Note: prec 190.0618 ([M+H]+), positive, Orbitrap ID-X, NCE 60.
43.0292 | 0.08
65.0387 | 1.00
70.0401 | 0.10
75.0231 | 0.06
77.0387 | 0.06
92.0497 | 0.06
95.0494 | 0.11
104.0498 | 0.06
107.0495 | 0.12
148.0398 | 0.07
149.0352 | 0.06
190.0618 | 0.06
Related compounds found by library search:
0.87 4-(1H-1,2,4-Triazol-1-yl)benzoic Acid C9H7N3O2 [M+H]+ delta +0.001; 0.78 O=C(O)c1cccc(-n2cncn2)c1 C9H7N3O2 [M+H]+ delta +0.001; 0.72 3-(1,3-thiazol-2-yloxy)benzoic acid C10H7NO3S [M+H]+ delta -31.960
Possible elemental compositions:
C4H10F3N3S (-1.2 ppm), C6H8FN3O3 (-2.4 ppm), C9H7N3O2 (+3.7 ppm)
Best-fit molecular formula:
C9H7N3O2
Identify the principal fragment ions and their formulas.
107.0495 C7H7O+; 95.0494 C6H7O+; 70.0401 C2H4N3+
Hallmark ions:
77.0387 = phenyl
Enter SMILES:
O=C(O)c1ccc(-n2cnnc2)cc1
Best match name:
4-(4H-1,2,4-triazol-4-yl)benzoic acid
